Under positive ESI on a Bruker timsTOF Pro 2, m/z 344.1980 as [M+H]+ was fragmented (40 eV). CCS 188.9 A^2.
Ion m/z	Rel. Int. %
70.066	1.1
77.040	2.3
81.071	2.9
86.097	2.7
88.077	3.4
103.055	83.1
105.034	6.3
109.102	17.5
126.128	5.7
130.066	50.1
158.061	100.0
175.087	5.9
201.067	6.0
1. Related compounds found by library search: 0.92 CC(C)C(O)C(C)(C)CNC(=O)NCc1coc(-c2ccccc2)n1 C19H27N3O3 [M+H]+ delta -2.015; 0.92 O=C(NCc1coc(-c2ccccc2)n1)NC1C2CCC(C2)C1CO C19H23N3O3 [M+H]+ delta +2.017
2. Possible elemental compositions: C16H32ClF2NS (-1.4 ppm), C19H25N3O3 (+3.3 ppm), C17H27F2N3S (+3.9 ppm), C12H22FN9O2 (+7.8 ppm), C12H30FN5OS2 (+9.2 ppm); 39 CHNOPSFCl formulas within 10 ppm
3. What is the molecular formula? C19H25N3O3
4. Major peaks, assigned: 201.067 C11H9N2O2+, 175.087 C10H11N2O+, 158.061 C10H8NO+, 130.066 C9H8N+, 109.102 C8H13+
5. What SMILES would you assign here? c1ccccc1-c1nc(CNC(=O)NC2CC(C)(C)OC2(C)C)co1
